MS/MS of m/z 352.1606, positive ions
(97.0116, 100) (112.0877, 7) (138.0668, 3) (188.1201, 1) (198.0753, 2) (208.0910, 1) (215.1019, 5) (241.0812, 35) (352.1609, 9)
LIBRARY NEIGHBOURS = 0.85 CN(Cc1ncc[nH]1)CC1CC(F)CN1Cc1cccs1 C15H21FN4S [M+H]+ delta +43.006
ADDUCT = [M+H]+
CANDIDATE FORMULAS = C16H22FN5OS (+1.2 ppm), C14H26ClN3O5 (-7.9 ppm), C13H18FN9O2 (-9.8 ppm); 51 CHNOPSFCl formulas within 10 ppm
FORMULA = C16H22FN5OS
FRAGMENTS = 241.0812 C11H14FN2OS+; 215.1019 C10H16FN2S+; 112.0877 C5H10N3+
SMILES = O=C(NCCn1cccn1)NCC1CC(F)CN1Cc1cccs1
INSTRUMENT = Bruker timsTOF Pro 2
COLLISION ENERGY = stepped 20/40/60 eV
CCS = 179.3
